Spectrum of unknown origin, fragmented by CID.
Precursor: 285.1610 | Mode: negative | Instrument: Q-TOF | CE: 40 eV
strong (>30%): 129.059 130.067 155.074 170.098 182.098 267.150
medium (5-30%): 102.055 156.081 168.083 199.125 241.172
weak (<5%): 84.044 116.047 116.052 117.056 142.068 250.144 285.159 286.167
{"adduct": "[M-H]-", "formula": "C17H22N2O2", "rdbe": "8", "smiles": "O=C(O)CCCN1CCCCC1c1cc2ccccc2[nH]1", "name": "4-[2-(1H-indol-2-yl)piperidin-1-yl]butanoic acid"}
